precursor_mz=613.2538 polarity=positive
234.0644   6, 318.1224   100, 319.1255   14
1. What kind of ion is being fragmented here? [2M+Na]+
2. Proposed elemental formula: C17H17N3O2
3. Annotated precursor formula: C34H34N6NaO4+
4. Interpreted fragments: 318.1224 C17H17N3NaO2+; 234.0644 C12H9N3NaO+
5. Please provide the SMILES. O=C(c1ccnc(-c2ccccc2)n1)N1CCC12CCOC2
6. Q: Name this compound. 1-(2-phenylpyrimidine-4-carbonyl)-6-oxa-1-azaspiro[3.4]octane
7. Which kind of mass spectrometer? Bruker timsTOF Pro 2
8. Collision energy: 40 eV
9. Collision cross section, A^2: 239.1
